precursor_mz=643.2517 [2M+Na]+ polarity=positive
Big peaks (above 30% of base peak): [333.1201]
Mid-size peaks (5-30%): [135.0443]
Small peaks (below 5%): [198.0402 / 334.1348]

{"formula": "C18H18N2O3", "fragments": "135.0443 C8H7O2+", "smiles": "COc1ccccc1C(=O)N1CC(C)C(=O)Nc2ccccc21", "instrument": "Bruker timsTOF Pro 2", "collision_energy": "60 eV", "ccs": "239.4"}
